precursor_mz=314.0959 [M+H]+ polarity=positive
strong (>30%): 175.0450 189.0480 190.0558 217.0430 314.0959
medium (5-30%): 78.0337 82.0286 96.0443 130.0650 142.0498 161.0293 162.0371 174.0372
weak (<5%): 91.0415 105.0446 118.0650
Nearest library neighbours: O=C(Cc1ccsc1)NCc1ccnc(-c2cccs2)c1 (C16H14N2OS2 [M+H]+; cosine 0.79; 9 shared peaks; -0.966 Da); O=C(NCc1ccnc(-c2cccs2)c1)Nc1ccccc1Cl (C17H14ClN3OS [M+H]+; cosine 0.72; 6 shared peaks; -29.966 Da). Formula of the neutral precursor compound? C16H15N3O2S. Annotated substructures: amide; pyridine; thiophene. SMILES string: Cc1noc(C)c1C(=O)NCc1ccnc(-c2cccs2)c1. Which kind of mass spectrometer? Orbitrap ID-X, MSn scans merged into one pseudo-MS2. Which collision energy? merged NCE 20/40/45/60.
